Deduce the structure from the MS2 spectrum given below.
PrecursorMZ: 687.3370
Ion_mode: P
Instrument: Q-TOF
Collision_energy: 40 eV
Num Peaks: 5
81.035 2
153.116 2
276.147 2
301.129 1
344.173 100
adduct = [2M+H]+
formula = C17H21N5O3
smiles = CC(NC(=O)C1CC(=O)N(Cc2ccco2)C1)c1nnc2n1CCC2
